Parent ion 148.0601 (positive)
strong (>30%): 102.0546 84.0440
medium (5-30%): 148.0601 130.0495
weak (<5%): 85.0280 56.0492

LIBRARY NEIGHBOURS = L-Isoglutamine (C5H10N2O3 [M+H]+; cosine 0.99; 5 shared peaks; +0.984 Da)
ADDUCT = [M+H]+
NEUTRAL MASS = 147.0532
CANDIDATE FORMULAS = C5H9NO4 (-2.3 ppm)
FORMULA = C5H9NO4
FRAGMENTS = 130.0495 C5H8NO3+, 102.0546 C4H8NO2+, 84.0440 C4H6NO+
SMILES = NC(CCC(=O)O)C(=O)O
NAME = L-glutamic acid
REPORTED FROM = Caenorhabditis elegans, Pisum sativum, Escherichia coli, Vicia faba and 21 more
INSTRUMENT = Orbitrap ID-X
COLLISION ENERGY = NCE 20%
